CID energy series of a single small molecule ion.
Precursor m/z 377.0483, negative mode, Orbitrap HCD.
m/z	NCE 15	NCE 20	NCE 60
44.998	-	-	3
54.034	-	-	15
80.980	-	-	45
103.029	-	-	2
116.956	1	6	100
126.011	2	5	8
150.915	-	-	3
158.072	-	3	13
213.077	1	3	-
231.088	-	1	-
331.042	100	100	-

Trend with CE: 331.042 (C15H12ClN4OS-) dominant early, 116.956 (C4H2ClS-) dominant late.
Ionization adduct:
[M+HCOO]-
Peak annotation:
331.042 C15H12ClN4OS-; 158.072 C9H8N3-; 116.956 C4H2ClS-; 80.980 C4HS-
What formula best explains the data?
C15H13ClN4OS
SMILES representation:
Cn1nc(-c2ccncc2)cc1CNC(=O)c1ccc(Cl)s1
